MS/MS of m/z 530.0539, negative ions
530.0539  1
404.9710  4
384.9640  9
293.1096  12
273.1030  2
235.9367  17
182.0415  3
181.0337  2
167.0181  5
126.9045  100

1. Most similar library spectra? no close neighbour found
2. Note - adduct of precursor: [M-H]-
3. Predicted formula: C21H21F3IN3O2
4. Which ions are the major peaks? 235.9367 C6H4FIN-; 126.9045 I-
5. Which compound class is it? Benzenoids > Benzene and substituted derivatives > Benzoic acids and derivatives
6. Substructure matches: amide, alcohol, secondary amine, aniline nitrogen, benzene ring, piperidine, aryl fluoride
7. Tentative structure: O=C(c1ccc(F)c(F)c1Nc1ccc(I)cc1F)N1CC(O)(C2CCCCN2)C1
8. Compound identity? Cobimetinib
9. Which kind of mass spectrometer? Orbitrap ID-X, MSn scans merged into one pseudo-MS2
10. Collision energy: NCE 20/30/40/60 merged
